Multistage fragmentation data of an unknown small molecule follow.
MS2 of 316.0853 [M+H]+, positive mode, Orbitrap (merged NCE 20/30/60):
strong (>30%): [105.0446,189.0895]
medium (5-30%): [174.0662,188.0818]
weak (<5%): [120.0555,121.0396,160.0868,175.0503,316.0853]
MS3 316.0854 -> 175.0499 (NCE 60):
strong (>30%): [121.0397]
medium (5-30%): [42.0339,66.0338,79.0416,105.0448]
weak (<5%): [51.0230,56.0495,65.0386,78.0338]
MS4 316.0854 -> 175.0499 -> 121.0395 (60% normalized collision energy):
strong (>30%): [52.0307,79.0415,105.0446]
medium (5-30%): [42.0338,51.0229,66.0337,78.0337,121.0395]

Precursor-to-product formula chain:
C16H15ClN3O2+ -(C7H8ClN)-> C9H7N2O2+ -(C3H2O)-> C6H5N2O+
- What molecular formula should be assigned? C16H14ClN3O2
- SMILES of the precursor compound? CC(C)(Oc1ccc(Cl)cc1)c1nc(-c2ccncc2)no1
